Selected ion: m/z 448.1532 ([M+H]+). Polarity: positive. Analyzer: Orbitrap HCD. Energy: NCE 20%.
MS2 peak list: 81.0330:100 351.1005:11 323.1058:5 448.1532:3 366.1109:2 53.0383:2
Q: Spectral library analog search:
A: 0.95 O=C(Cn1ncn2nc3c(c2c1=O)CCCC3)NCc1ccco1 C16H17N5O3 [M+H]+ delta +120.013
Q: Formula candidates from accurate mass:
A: C21H25N3O6S (-1.1 ppm), C22H26NO7P (+2.8 ppm), C13H24ClF2N7O6 (+3.3 ppm); 111 CHNOPSFCl formulas within 5 ppm
Q: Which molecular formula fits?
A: C21H25N3O6S
Q: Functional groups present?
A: amide, lactam, sulfonamide, benzene ring, piperidine, furan
Q: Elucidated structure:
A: CCC1Oc2ccc(S(=O)(=O)N3CCC(C(=O)NCc4ccco4)CC3)cc2NC1=O
Q: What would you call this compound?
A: 1-[(2-ETHYL-3-OXO-3,4-DIHYDRO-2H-1,4-BENZOXAZIN-6-YL)SULFONYL]-N-[(FURAN-2-YL)METHYL]PIPERIDINE-4-CARBOXAMIDE
